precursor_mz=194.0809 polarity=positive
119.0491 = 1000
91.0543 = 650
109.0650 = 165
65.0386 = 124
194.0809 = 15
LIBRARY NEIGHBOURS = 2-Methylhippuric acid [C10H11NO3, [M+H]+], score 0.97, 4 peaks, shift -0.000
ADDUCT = [M+H]+
NEUTRAL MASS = 193.0739
FORMULA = C10H11NO3
SMILES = Cc1cccc(C(=O)NCC(=O)O)c1
NAME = 3-Methylhippuric acid
INSTRUMENT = Orbitrap ID-X
COLLISION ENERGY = merged NCE 15/20/60
